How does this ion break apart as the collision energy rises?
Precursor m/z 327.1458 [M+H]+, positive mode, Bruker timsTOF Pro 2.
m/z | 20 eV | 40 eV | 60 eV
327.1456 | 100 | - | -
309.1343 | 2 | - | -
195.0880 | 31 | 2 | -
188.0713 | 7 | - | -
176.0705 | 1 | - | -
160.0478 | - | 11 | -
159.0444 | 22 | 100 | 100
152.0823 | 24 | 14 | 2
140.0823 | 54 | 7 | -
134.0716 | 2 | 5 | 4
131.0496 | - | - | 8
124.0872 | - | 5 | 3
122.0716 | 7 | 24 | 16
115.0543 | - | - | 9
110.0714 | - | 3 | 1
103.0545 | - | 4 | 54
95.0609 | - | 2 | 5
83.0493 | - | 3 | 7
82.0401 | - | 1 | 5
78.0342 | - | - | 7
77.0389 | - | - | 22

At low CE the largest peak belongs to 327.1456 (C17H19N4O3+); by high CE, 159.0444 (C10H7O2+) is largest.
Q: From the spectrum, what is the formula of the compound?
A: C17H18N4O3
Q: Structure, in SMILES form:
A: Cc1c(C(=O)NCC2CCOC2c2ncn[nH]2)oc2ccccc12
